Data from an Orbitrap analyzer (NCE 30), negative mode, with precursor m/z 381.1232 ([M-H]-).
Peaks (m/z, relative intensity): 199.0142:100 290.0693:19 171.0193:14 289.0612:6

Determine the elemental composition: C24H18N2O3. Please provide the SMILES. N#Cc1c[nH]c2cc(OCc3ccccc3)c(OCc3ccccc3)cc2c1=O.
